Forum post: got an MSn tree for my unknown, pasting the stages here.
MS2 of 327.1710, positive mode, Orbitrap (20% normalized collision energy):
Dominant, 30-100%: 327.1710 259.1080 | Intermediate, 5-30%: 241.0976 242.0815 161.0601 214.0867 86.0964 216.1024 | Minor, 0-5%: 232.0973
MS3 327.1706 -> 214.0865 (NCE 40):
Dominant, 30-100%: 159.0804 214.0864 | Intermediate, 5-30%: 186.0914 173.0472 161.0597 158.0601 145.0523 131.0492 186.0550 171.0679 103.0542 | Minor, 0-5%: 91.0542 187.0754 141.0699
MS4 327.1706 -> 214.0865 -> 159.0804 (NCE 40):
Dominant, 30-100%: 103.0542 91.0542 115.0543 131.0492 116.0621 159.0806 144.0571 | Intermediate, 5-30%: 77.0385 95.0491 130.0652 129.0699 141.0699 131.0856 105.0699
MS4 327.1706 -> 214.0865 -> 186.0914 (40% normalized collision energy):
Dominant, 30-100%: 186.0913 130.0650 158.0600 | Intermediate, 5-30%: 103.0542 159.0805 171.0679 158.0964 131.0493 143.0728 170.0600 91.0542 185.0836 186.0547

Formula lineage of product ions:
C19H23N2O3+ -(C6H11NO)-> C13H12NO2+ -(C2HNO)-> C11H11O+
C19H23N2O3+ -(C6H11NO)-> C13H12NO2+ -(CO)-> C12H12NO+
Adduct	[M+H]+
Formula	C19H22N2O3
Smiles	CC1Cc2cc(-c3cc(CC(=O)NC4CCCC4)no3)ccc2O1
